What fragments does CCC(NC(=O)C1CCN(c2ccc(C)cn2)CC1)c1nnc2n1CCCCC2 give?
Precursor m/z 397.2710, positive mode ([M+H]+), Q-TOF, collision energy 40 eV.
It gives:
      m/z      RA % assignment
 203.1183       100 C12H15N2O+
 178.1344        38 C10H16N3+
 175.1234        34 C11H15N2+
 121.0766        29   C7H9N2+
 138.1029        22  C7H12N3+
 195.1607        11 C10H19N4+
 397.2711         6 C22H33N6O+
 173.1074         5 C11H13N2+
 185.1077         5 C12H13N2+
 147.0924         4  C9H11N2+
 136.0870         2  C7H10N3+
 109.0760         2   C6H9N2+
CCS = 193.3
